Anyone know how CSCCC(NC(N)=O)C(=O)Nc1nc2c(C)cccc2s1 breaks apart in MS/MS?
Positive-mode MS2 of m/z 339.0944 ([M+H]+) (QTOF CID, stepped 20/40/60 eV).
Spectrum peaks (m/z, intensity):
104.053 (Intensität 10) "C4H10NS+"
123.027 (Intensität 4)
138.038 (Intensität 4)
147.059 (Intensität 5) "C5H11N2OS+"
150.025 (Intensität 5) "C7H6N2S+"
165.048 (Intensität 100) "C8H9N2S+"
167.045 (Intensität 6)
175.054 (Intensität 2) "C6H11N2O2S+"
191.028 (Intensität 10) "C9H7N2OS+"
296.089 (Intensität 12) "C13H18N3OS2+"
322.068 (Intensität 5) "C14H16N3O2S2+"
CCS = 178.5
